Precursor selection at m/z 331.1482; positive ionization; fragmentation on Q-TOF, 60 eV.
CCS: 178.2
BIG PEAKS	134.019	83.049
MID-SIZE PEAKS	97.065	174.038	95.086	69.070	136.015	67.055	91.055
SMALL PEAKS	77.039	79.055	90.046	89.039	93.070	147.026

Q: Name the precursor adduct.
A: [M+H]+
Q: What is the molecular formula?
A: C18H22N2O2S
Q: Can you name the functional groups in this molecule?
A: amide, benzene ring, thiazole
Q: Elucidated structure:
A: CC(C(=O)NCc1nc(-c2ccccc2)cs1)C1CCOCC1
